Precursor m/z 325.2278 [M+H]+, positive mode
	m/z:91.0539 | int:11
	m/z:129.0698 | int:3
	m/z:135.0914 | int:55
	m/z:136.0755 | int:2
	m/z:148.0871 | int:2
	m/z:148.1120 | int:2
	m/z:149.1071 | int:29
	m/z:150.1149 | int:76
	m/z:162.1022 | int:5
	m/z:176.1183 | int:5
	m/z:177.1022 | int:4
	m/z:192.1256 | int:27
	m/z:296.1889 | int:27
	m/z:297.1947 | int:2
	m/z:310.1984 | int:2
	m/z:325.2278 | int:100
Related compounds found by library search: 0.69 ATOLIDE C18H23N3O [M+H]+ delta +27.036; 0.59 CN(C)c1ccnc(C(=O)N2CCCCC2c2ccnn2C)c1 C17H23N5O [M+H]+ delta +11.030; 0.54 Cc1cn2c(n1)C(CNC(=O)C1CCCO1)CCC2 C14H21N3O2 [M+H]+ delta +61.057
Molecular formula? C21H28N2O
Structure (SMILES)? CCN(CC)c1ccc(NC(=O)CCCc2ccccc2)c(C)c1
Which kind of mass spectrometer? Orbitrap ID-X
Which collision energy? NCE 20/45/60 merged
